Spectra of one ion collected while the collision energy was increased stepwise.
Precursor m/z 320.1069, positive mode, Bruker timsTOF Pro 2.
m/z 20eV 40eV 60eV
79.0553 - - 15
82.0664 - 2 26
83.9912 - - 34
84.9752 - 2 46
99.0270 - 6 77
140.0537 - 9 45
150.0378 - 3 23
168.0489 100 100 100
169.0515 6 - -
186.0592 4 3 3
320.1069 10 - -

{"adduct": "[M+H]+", "formula": "C15H17N3O3S", "smiles": "c1cc([N+](=O)[O-])ccc1N(C)C(=O)c1csc(CC(C)C)n1"}
